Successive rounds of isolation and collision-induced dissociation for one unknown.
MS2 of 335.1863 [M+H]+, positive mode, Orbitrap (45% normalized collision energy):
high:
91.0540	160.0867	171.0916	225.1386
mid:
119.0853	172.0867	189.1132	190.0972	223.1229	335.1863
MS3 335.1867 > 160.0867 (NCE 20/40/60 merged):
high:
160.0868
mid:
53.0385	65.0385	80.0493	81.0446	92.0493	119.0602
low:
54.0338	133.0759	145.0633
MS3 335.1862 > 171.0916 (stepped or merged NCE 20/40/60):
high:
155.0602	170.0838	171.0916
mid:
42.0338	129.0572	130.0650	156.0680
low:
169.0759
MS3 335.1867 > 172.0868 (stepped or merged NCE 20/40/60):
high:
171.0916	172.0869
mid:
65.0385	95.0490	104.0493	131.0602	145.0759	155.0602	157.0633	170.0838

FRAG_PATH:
C20H23N4O+ -(C11H13NO)-> C9H10N3+
C20H23N4O+ -(C10H13NO)-> C10H10N3+
formula: C20H22N4O
smiles: CCC(C(=O)N1CCc2c(cnc3cc(C)nn23)C1)c1ccccc1
